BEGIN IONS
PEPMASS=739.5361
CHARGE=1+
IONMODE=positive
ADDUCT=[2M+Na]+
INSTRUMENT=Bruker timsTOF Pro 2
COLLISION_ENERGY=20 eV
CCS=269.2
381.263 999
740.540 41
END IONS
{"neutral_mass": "358.2733", "formula": "C21H34N4O", "fragments": "381.263 C21H34N4NaO+"}
